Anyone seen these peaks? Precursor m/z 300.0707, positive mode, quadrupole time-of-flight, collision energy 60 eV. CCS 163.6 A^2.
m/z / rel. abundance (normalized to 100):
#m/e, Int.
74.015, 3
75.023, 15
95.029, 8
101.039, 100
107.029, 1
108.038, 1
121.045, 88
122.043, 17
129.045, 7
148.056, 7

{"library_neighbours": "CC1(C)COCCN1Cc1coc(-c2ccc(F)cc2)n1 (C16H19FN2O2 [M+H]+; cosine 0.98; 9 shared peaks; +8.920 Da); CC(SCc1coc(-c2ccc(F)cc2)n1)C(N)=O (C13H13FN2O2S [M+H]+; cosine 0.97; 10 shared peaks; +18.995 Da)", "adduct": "[M+H]+", "neutral_mass": "299.0628", "formula": "C13H14FNO4S", "rdbe": "7", "smiles": "COCCS(=O)(=O)Cc1coc(-c2ccc(F)cc2)n1"}
